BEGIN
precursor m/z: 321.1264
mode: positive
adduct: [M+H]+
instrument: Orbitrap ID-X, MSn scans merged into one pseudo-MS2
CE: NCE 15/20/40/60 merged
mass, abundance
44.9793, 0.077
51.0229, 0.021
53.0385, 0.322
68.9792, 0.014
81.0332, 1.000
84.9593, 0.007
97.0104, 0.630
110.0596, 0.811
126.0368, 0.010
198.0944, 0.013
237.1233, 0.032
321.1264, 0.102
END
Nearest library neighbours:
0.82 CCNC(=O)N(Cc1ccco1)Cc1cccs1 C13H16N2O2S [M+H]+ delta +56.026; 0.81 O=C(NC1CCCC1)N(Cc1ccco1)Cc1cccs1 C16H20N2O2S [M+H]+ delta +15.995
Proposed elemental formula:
C16H20N2O3S
Formula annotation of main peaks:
237.1233 C12H17N2O3+, 110.0596 C6H8NO+, 97.0104 C5H5S+, 81.0332 C5H5O+, 53.0385 C4H5+
What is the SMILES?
O=C(NC1CCOCC1)N(Cc1ccoc1)Cc1cccs1
